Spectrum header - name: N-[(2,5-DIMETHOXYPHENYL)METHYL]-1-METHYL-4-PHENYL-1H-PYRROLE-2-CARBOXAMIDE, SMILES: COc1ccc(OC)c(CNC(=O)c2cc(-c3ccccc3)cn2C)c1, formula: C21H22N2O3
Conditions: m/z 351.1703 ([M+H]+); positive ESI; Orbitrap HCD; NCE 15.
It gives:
351.1693	8
334.1443	4
213.1024	7
184.0756	12
151.0751	100
